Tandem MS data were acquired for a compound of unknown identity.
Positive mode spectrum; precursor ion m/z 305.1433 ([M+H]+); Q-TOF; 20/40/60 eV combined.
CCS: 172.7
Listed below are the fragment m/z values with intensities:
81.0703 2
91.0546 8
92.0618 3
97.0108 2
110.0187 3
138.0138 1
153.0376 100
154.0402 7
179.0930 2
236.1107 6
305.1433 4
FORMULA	C15H20N4OS
NAME	1-(4-ethyl-5-methylthiophene-2-carbonyl)-3-(1H-1,2,4-triazol-1-yl)piperidine
SMILES	CCc1cc(C(=O)N2CCCC(n3cncn3)C2)sc1C
